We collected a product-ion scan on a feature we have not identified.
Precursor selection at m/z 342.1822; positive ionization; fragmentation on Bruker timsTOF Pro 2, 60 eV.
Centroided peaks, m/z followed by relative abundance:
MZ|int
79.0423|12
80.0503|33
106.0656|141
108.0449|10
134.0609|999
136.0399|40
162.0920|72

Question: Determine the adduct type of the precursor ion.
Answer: [M+H]+
Question: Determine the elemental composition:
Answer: C19H23N3O3
Question: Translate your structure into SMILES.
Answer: CCOc1nc(C)ccc1C(=O)NC1CCCOC1c1ccncc1
